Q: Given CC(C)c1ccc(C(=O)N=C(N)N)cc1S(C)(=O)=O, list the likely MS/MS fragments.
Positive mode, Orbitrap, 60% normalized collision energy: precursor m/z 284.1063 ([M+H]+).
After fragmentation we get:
225.0582 999
164.0289 138
145.0645 160
134.0723 125
133.0645 138
131.0488 720
119.0488 120
118.0774 157
117.0695 621
115.0539 602
105.0695 176
91.0539 445
